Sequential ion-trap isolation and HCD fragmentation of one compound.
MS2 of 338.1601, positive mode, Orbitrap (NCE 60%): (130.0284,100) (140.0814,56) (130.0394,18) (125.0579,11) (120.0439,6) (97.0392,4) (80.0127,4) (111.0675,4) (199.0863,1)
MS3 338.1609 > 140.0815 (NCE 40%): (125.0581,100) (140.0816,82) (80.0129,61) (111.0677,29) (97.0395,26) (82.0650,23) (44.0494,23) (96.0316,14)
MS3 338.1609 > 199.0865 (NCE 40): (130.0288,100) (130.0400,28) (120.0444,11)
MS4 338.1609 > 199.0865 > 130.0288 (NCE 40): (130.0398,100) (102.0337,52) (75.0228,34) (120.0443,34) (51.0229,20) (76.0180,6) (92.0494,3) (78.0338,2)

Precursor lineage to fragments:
C18H20N5O2+ -(C12H10N2O)-> C6H10N3O+
C18H20N5O2+ -(C6H9N3O)-> C12H11N2O+ -(C4H7N)-> C8H4NO+
Q: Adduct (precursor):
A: [M+H]+
Q: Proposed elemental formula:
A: C18H19N5O2
Q: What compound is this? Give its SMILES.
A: CN(C)c1ccc(OC2CCN(C(=O)c3cccc(C#N)c3)C2)nn1
